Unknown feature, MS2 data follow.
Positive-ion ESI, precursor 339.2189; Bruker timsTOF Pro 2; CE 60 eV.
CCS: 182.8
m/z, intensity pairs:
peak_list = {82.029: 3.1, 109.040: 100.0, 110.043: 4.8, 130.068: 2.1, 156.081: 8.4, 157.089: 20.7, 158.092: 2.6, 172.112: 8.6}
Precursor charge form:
[M+H]+
Molecular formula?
C20H26N4O
Any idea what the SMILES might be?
n1(C(C)C)ncc(C(=O)NCCc2cn(C)c3c(C)cccc23)c1C
